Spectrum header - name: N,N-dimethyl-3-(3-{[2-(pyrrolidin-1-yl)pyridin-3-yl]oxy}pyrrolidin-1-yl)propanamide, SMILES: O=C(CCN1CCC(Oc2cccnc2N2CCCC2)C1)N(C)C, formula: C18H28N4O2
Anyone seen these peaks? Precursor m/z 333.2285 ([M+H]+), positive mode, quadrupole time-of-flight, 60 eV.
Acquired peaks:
(82.065, 1.000) (C5H8N+)|(72.044, 0.375) (C3H6NO+)|(100.076, 0.326) (C5H10NO+)|(163.087, 0.308) (C9H11N2O+)|(123.055, 0.253) (C6H7N2O+)|(165.102, 0.185) (C9H13N2O+)|(158.060, 0.108) (C10H8NO+)|(67.042, 0.078) (C4H5N+)|(94.029, 0.076) (C5H4NO+)|(82.029, 0.065) (C4H4NO+)|(130.065, 0.059) (C9H8N+)|(80.050, 0.057) (C5H6N+)|(148.064, 0.044) (C8H8N2O+)|(84.081, 0.042) (C5H10N+)|(70.065, 0.037) (C4H8N+)|(129.103, 0.036) (C6H13N2O+)|(111.055, 0.031) (C5H7N2O+)|(72.081, 0.027) (C4H10N+)|(84.045, 0.027) (C4H6NO+)|(129.057, 0.027) (C9H7N+)
